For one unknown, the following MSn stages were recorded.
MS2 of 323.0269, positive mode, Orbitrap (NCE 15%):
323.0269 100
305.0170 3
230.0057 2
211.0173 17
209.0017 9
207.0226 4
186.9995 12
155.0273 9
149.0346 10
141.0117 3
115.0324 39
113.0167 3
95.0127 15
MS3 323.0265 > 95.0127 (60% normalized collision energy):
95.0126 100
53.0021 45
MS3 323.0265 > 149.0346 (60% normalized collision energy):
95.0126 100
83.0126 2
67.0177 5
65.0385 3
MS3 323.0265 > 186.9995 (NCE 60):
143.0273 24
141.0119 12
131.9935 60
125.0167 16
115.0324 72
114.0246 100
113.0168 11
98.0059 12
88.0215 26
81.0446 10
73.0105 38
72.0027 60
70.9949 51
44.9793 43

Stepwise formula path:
C12H11N4O3S2+ -(C6H4N2O2)-> C6H7N2OS2+
- which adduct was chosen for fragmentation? [M+H]+
- What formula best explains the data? C12H10N4O3S2
- Can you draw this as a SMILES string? o1c(SCC(=O)Nc2nc(C)cs2)nnc1-c1ccco1
